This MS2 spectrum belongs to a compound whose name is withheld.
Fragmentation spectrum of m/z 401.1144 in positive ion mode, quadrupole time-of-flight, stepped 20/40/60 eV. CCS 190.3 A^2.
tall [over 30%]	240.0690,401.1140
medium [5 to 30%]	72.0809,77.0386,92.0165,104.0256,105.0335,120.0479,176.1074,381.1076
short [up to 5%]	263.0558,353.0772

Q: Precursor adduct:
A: [M+H]+
Q: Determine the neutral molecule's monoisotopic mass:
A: 400.1068
Q: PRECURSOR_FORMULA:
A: C18H20F3N2O3S+
Q: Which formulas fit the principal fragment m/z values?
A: 240.0690 C11H14NO3S+, 105.0335 C7H5O+, 77.0386 C6H5+
Q: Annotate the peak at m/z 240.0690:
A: C11H14NO3S+
Q: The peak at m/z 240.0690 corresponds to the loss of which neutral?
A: C7H6F3N
Q: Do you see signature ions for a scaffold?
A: 105.0335 = benzoyl; 77.0386 = phenyl
Q: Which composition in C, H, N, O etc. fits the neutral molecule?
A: C18H19F3N2O3S
Q: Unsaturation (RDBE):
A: 9
Q: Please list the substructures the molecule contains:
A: amide, sulfonamide, benzene ring, trifluoromethyl
Q: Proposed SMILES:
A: CCN(CC)S(=O)(=O)c1ccc(C(=O)Nc2cccc(C(F)(F)F)c2)cc1
